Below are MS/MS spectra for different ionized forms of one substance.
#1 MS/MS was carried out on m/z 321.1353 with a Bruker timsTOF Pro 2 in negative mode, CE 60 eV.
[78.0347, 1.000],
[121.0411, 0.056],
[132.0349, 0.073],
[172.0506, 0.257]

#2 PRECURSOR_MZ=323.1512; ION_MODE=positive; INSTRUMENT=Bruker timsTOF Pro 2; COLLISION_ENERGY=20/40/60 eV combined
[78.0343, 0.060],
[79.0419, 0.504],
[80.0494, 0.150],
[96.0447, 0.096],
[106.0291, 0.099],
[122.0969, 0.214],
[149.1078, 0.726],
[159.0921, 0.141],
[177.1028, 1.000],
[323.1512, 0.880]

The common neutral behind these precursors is 322.1426 from 321.1353 as [M-H]-, 322.1439 from 323.1512 as [M+H]+.
- What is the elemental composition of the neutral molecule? C18H18N4O2
- What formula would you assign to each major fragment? from the [M-H]- precursor, 172.0506 C9H6N3O-; 132.0349 C7H4N2O-; 121.0411 C6H5N2O-; 78.0347 C5H4N-
- Which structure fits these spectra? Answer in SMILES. CC(C)C(NC(=O)c1ccncc1)c1nc(-c2ccccc2)no1
- Putative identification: N-[2-methyl-1-(3-phenyl-1,2,4-oxadiazol-5-yl)propyl]pyridine-4-carboxamide
